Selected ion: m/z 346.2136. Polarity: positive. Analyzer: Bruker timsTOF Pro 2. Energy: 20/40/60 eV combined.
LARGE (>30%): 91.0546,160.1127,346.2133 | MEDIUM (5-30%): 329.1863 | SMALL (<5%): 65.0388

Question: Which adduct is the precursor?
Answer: [M+H]+
Question: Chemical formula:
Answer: C19H27N3O3
Question: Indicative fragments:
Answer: 91.0546 = benzyl/tropylium
Question: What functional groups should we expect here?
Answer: amide, tertiary amine, benzene ring, pyrrolidine
Question: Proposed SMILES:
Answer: NC(=O)C1(CNC(=O)C2CCCN2Cc2ccccc2)CCOCC1
